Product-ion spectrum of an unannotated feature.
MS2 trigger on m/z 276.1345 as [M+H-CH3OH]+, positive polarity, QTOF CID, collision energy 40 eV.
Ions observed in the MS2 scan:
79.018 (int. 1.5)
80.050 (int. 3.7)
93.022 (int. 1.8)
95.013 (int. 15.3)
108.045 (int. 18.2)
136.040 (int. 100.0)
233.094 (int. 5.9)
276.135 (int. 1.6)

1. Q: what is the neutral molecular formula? C15H21N3O4
2. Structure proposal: CNC(=O)C1(COC)CCCN1C(=O)c1ccc(OC)nc1
